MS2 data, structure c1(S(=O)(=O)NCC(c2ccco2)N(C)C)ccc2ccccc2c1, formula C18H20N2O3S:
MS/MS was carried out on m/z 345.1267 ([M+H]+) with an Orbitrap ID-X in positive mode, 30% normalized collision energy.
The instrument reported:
109.0520	100	C6H7NO+
191.0159	96	C10H7O2S+
155.0601	42
218.0270	41	C11H8NO2S+
46.0651	39	C2H8N+
145.0646	36
108.0442	34	C6H6NO+
300.0688	34	C16H14NO3S+
207.0804	24
83.0489	13	C5H7O+
175.0212	10	C10H7OS+
81.0333	10	C5H5O+
143.0490	9
80.0493	8	C5H6N+
232.0425	4	C12H10NO2S+
124.0391	3
127.0550	3
